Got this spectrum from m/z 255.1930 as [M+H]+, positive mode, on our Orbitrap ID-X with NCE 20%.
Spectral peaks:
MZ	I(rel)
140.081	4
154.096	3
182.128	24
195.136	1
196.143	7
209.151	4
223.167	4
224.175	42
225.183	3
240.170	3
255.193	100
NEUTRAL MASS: 254.1855
PRECURSOR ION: C11H23N6O+
FRAGMENTS: 240.170 C10H20N6O+; 224.175 C10H20N6+; 223.167 C10H19N6+; 209.151 C9H17N6+; 140.081 C4H8N6+
NEUTRAL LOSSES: CH3 (a methyl radical) to 240.170; CH4O (methanol) to 223.167
FORMULA: C11H22N6O
GROUPS: aniline nitrogen
SMILES: CCCNc1nc(NCCC)nc(N(C)OC)n1
